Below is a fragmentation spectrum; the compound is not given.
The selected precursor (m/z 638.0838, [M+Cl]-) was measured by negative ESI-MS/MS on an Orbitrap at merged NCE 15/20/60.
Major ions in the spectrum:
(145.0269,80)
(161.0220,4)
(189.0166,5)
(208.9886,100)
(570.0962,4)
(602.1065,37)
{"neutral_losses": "ClH (hydrogen chloride) to 602.1065", "formula": "C27H23F6NO6S", "smiles": "CC(C)(CC1CN(S(=O)(=O)c2cccc(C(F)(F)F)c2)c2cc(-c3cc(F)cc(OC(F)F)c3)ccc2O1)C(=O)O", "name": "Cintirorgon"}
